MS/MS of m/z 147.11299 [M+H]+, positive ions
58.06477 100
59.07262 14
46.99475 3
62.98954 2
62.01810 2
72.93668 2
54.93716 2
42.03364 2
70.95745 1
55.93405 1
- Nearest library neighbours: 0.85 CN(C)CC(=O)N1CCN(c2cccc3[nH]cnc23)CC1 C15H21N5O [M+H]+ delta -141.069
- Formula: C6H15N2O2+
- Give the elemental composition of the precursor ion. C6H15N2O2+
- Chemical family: Carboxylic acids and derivatives / Amino acids, peptides, and analogues
- SMILES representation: C[N+](C)(C)NCCC(=O)O
- Annotated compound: Mildronate
- Instrument: Orbitrap ID-X
- CE: NCE 60%
